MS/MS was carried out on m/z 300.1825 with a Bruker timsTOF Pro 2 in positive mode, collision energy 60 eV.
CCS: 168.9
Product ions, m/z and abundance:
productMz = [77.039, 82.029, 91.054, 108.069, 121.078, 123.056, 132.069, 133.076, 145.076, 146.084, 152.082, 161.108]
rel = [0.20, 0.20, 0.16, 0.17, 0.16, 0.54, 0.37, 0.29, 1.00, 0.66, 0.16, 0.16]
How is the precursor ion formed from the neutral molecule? [M+H]+
What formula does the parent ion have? C16H22N5O+
Going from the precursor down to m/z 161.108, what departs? C6H9N3O
State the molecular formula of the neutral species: C16H21N5O
Degree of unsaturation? 9
Substructures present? methoxy; aniline nitrogen; piperidine; pyrimidine
Best-matching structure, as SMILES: C1CCN(c2cc(C)nc(OC)n2)CC1c1ccnc(C)n1
Substance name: 2-methoxy-4-methyl-6-[3-(2-methylpyrimidin-4-yl)piperidin-1-yl]pyrimidine
